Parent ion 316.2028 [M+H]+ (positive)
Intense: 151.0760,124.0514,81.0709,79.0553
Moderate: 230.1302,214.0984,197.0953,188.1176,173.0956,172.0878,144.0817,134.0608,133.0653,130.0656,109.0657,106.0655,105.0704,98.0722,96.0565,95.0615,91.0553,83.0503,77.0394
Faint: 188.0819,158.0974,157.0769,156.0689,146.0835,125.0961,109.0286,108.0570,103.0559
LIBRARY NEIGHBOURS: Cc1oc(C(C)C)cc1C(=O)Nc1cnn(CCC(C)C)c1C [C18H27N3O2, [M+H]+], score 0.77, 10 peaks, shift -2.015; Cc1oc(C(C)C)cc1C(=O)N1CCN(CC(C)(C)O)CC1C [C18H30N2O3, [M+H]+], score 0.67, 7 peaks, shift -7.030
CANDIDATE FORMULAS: C13H28F3N3S (-0.3 ppm), C10H27ClFN7O (+1.8 ppm), C18H25N3O2 (+2.7 ppm), C11H22FN9O (+7.6 ppm), C15H29N3O2S (-8.0 ppm); 18 CHNOPSFCl formulas within 10 ppm
FORMULA: C18H25N3O2
FRAGMENTS: 230.1302 C13H16N3O+, 151.0760 C9H11O2+, 134.0608 C8H8NO+, 124.0514 C5H6N3O+, 109.0657 C7H9O+, 96.0565 C4H6N3+, 81.0709 C6H9+, 79.0553 C6H7+
SMILES: c1c(C(C)C)oc(C)c1C(=O)Nc1cc(C)n(C(C)C2CC2)n1
NAME: N-[1-(1-cyclopropylethyl)-5-methyl-1H-pyrazol-3-yl]-2-methyl-5-(propan-2-yl)furan-3-carboxamide
INSTRUMENT: Bruker timsTOF Pro 2
COLLISION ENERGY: 60 eV
CCS: 185.9
